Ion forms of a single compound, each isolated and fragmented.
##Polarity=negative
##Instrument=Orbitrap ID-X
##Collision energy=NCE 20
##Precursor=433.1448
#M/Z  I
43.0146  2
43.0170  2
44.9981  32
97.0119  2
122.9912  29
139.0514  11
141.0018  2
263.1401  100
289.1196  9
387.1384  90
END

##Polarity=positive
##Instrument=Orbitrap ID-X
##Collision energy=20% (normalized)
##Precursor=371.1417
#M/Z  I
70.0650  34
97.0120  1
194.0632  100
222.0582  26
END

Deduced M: 388.1466 from 433.1448 as [M+HCOO]-, 388.1450 from 371.1417 as [M+H-H2O]+.
Deduce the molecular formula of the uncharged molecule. C20H24N2O4S. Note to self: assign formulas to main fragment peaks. from the [M+H-H2O]+ precursor, 222.0582 C11H12NO2S+, 194.0632 C10H12NOS+, 70.0650 C4H8N+. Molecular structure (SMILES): C(NC(=O)C1CCCN1C(=O)Cc1cccs1)C(O)c1ccc(OC)cc1.
